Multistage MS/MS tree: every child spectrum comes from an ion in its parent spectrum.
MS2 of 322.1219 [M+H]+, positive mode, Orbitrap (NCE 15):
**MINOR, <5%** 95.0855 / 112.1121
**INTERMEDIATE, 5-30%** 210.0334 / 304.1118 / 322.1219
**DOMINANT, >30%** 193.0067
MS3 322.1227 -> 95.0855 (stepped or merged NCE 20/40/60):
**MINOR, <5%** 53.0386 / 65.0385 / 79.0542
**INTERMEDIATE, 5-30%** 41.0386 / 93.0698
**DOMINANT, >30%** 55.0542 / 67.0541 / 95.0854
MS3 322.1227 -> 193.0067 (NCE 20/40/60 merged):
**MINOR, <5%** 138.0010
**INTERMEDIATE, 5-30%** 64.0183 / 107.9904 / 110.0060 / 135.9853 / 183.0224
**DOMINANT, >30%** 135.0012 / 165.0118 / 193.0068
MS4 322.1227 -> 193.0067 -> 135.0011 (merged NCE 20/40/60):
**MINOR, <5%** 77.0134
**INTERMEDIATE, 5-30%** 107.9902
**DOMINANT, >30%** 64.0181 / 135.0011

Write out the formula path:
C15H20N3O3S+ -(C8H9N3O3S)-> C7H11+
C15H20N3O3S+ -(C7H15NO)-> C8H5N2O2S+ -(C2H2O2)-> C6H3N2S+
formula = C15H19N3O3S
smiles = O=C(Cn1cnc2sccc2c1=O)NCC1(O)CCCCC1
